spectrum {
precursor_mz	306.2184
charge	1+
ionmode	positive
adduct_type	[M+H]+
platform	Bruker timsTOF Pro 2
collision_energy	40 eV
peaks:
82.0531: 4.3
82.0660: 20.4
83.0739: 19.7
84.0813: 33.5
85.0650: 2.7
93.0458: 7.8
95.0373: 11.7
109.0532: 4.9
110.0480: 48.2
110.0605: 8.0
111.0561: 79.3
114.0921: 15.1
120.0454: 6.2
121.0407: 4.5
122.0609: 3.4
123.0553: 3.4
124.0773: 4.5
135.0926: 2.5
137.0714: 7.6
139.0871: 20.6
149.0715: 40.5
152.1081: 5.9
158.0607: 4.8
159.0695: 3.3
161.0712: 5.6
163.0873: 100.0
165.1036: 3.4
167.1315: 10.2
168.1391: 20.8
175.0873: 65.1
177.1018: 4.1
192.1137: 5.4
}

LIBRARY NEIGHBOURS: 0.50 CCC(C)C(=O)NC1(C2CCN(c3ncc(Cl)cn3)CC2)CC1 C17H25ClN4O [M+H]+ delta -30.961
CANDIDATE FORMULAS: C10H27N9S (+0.4 ppm), C17H27N3O2 (+2.6 ppm), C16H32ClNO2 (-3.4 ppm), C12H28ClN7 (+5.4 ppm), C10H24FN9O (+7.7 ppm); 9 CHNOPSFCl formulas within 10 ppm
FORMULA: C17H27N3O2
PRECURSOR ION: C17H28N3O2+
DIAGNOSTIC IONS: 84.0813 = tetrahydropyridinium (piperidine type)
GROUPS: amide; pyridine; piperidine
SMILES: CCOc1ncccc1NC1CCN(C(=O)C(C)(C)C)CC1
